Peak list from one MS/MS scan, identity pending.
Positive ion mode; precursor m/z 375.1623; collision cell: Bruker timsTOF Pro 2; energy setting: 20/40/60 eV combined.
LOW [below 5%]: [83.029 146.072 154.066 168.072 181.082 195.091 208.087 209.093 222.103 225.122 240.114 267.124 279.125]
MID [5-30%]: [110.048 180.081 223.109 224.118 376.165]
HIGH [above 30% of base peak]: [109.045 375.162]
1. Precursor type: [M+H]+
2. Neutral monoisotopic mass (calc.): 374.1543
3. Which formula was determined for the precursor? C22H20FN4O+
4. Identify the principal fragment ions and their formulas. 267.124 C15H15N4O+, 224.118 C14H14N3+, 208.087 C13H10N3+, 109.045 C7H6F+
5. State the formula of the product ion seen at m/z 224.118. C14H14N3+
6. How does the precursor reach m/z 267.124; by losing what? C7H5F
7. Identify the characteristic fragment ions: 109.045 = fluorobenzyl
8. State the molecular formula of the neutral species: C22H19FN4O
9. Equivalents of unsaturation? 15
10. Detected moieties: amide; benzene ring; pyridine; pyrazole; aryl fluoride
11. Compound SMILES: Cc1nn(C)c2nc(-c3ccccc3)cc(C(=O)NCc3ccc(F)cc3)c12
